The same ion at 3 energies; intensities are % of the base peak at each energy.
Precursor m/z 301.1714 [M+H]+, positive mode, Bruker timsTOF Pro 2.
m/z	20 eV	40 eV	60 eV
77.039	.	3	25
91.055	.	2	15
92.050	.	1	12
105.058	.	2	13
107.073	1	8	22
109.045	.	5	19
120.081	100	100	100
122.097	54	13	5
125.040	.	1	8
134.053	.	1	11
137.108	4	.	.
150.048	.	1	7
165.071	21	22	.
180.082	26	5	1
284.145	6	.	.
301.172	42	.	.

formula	C18H21FN2O
smiles	N(Cc1cnc(C)cc1C)C1CCc2c1ccc(OC)c2F
